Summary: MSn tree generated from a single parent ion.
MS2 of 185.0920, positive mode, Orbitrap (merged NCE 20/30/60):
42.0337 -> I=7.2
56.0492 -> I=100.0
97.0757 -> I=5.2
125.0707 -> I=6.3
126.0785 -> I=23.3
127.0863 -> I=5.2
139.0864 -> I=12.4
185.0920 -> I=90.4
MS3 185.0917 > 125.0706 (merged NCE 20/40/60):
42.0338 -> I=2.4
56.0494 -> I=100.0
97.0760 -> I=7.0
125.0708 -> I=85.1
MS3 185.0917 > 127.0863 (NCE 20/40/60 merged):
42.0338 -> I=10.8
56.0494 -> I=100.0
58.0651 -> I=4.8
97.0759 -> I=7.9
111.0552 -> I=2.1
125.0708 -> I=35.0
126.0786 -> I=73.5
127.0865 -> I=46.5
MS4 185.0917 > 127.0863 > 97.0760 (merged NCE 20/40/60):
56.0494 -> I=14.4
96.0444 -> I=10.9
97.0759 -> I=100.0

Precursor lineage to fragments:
C8H13N2O3+ -(C2H4O2)-> C6H9N2O+
C8H13N2O3+ -(C2H2O2)-> C6H11N2O+ -(CH2O)-> C5H9N2+
Adduct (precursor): [M+H]+. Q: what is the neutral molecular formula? C8H12N2O3. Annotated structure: Cn1nc(C)c(OCC(=O)O)c1C.
